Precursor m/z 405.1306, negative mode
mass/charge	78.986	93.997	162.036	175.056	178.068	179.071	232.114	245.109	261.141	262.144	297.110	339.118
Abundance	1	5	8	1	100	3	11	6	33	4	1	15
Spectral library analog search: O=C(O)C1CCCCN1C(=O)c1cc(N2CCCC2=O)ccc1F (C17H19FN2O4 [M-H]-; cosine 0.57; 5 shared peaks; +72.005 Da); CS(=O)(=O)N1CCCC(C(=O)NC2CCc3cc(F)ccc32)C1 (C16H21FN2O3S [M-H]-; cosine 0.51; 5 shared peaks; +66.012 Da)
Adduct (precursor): [M+HCOO]-
Monoisotopic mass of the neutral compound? 360.1319
Possible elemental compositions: C16H22F2N2O3S (+1.3 ppm), C14H24F3O5P (+2.9 ppm), C12H24ClF2N4O2P (+8.5 ppm), C15H30ClFO2S2 (-9.9 ppm); 96 CHNOPSFCl formulas within 10 ppm
Formula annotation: C16H22F2N2O3S
Major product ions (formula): 339.118 C16H20FN2O3S-; 261.141 C15H18FN2O-; 178.068 C10H9FNO-
Candidate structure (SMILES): CC(CC(=O)NC1CCCN(S(C)(=O)=O)C1)c1ccc(F)cc1F
MS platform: Bruker timsTOF Pro 2
Energy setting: 40 eV
CCS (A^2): 189.7
